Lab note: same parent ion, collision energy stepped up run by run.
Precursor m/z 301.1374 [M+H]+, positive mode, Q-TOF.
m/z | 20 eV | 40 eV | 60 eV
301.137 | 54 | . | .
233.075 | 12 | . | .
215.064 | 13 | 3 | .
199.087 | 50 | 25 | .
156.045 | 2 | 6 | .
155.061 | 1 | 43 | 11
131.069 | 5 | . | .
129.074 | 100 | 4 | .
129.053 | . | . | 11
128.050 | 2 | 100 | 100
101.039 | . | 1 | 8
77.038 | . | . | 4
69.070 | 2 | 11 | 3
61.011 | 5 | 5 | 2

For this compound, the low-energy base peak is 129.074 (C7H13S+) and the high-energy base peak is 128.050 (C9H6N+).
Interpreted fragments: 233.075 C12H13N2OS+; 215.064 C12H11N2S+; 199.087 C12H11N2O+; 155.061 C10H7N2+; 129.074 C7H13S+; 128.050 C9H6N+; 69.070 C5H9+
What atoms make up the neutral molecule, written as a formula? C17H20N2OS
Write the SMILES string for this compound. c1cc2ccccc2nc1C(=O)NCCSC1CCCC1
